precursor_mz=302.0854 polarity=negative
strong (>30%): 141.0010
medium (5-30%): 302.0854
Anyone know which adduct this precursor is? [M-H]-
Which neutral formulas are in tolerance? C16H17NO3S (-0.8 ppm), C10H20Cl2FN3O2 (+3.4 ppm), C9H23ClN3O2PS (-3.4 ppm); 24 CHNOPSFCl formulas within 5 ppm
MolecularFormula: C16H17NO3S
Identify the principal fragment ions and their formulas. 141.0010 C6H5O2S-
How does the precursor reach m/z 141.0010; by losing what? C10H11NO
Which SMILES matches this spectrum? Cc1ccccc1NC(=O)CCS(=O)(=O)c1ccccc1
Instrument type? Orbitrap ID-X
CE: NCE 20
